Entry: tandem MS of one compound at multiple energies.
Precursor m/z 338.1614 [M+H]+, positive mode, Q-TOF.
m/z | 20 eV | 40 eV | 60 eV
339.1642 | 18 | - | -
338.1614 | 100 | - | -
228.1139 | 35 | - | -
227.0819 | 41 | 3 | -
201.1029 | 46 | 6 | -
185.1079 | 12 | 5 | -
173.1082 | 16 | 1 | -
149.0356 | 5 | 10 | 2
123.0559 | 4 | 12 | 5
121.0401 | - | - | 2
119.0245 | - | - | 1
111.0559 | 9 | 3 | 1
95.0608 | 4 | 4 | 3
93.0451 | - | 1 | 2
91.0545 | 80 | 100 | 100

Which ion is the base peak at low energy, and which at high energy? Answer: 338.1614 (C18H20N5O2+) and 91.0545 (C7H7+), respectively.
FRAGMENTS	228.1139 C13H14N3O+; 227.0819 C13H11N2O2+; 201.1029 C12H13N2O+; 185.1079 C12H13N2+; 173.1082 C11H13N2+; 149.0356 C7H5N2O2+; 123.0559 C6H7N2O+; 91.0545 C7H7+
FORMULA	C18H19N5O2
NAME	1-[2-(benzyloxy)pyridin-4-yl]-3-[(1-methyl-1H-pyrazol-5-yl)methyl]urea
SMILES	Cn1nccc1CNC(=O)Nc1ccnc(OCc2ccccc2)c1
